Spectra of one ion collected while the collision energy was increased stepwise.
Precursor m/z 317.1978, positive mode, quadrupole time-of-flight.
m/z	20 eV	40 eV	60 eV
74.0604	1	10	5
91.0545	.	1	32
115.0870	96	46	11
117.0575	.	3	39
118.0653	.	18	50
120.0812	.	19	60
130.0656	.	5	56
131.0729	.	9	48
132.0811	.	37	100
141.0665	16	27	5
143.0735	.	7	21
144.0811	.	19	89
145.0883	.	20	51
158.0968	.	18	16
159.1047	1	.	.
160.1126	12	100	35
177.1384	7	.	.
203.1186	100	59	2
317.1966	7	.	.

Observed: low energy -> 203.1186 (C12H15N2O+) base peak; high energy -> 132.0811 (C9H10N+) base peak.
Adduct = [M+H]+
Formula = C17H24N4O2
Smiles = CC(=O)NC1CN(C(=O)NCC2CCN(C)c3ccccc32)C1
Name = 3-acetamido-N-[(1-methyl-1,2,3,4-tetrahydroquinolin-4-yl)methyl]azetidine-1-carboxamide
